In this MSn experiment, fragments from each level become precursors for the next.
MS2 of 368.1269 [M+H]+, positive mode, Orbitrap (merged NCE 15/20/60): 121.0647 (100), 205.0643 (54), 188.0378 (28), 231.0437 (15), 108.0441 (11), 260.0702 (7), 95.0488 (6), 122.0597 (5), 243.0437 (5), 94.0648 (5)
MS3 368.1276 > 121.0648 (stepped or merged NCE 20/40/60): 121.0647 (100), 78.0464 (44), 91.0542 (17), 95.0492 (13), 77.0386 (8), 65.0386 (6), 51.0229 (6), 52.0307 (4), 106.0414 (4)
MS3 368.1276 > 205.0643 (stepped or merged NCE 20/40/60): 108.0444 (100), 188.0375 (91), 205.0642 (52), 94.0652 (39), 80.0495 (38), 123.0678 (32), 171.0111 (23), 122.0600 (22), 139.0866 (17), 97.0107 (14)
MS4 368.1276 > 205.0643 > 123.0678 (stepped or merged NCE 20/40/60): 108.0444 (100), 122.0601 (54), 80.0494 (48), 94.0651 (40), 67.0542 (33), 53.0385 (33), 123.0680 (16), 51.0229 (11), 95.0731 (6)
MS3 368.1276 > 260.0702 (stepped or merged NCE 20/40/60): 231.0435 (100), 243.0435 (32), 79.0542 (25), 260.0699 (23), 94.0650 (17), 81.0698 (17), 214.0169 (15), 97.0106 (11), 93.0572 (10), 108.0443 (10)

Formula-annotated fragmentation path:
C16H22N3O5S+ -(C8H13N3O4S)-> C8H9O+
C16H22N3O5S+ -(C9H9NO2)-> C7H13N2O3S+ -(H4NO2S)-> C7H9NO+
C16H22N3O5S+ -(C7H8O)-> C9H14N3O4S+
Question: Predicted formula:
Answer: C16H21N3O5S
Question: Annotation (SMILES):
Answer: COc1ccc(CNC(=O)N2CC3(C2)C(C(N)=O)CCS3(=O)=O)cc1
